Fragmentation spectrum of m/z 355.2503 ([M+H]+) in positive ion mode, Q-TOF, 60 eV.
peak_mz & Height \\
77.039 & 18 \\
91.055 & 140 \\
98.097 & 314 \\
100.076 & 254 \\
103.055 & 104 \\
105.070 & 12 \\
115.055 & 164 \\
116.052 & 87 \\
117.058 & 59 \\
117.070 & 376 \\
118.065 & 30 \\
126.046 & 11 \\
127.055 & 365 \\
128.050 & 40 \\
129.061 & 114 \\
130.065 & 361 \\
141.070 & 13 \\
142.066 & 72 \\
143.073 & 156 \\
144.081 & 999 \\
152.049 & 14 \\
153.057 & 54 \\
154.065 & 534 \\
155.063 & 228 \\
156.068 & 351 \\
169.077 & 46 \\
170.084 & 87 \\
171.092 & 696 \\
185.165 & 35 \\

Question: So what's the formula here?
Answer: C21H30N4O
Question: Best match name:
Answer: 4-{[(3S)-1-{[5-(3-methylphenyl)-1H-pyrazol-4-yl]methyl}piperidin-3-yl]methyl}morpholine
Question: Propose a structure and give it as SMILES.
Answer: Cc1cccc(-c2[nH]ncc2CN2CCCC(CN3CCOCC3)C2)c1
